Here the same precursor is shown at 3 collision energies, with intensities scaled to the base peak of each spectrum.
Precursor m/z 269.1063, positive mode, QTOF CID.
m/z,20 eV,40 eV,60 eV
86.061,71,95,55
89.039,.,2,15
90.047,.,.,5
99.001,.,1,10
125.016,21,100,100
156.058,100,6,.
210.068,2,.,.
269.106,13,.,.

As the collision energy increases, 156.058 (C8H11ClN+) gives way to 125.016 (C7H6Cl+) as the dominant ion.
Adduct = [M+H]+
Formula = C13H17ClN2O2
Smiles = CN(Cc1ccccc1Cl)C(=O)C1COCCN1
